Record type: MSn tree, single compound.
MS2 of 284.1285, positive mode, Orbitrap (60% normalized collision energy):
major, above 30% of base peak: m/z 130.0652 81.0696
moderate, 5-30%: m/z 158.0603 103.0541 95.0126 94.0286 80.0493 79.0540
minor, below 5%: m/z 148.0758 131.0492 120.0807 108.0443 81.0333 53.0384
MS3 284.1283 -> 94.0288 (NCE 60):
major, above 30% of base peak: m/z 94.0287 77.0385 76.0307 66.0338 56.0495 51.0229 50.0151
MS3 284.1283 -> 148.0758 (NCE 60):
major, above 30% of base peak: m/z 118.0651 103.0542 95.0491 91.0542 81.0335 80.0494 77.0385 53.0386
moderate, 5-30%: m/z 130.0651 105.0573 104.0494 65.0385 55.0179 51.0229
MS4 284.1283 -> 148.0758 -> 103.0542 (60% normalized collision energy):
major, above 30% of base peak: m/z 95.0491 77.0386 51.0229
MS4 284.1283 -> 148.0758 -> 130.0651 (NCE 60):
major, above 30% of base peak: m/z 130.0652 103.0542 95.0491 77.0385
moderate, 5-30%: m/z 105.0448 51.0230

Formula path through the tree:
C17H18NO3+ -(C12H14O2)-> C5H4NO+
C17H18NO3+ -(C8H8O2)-> C9H10NO+ -(CH3NO)-> C8H7+
C17H18NO3+ -(C8H8O2)-> C9H10NO+ -(H2O)-> C9H8N+
adduct: [M+H-H2O]+
formula: C17H19NO4
smiles: O=C(NCC(O)c1ccc(-c2ccco2)o1)C1CC=CCC1
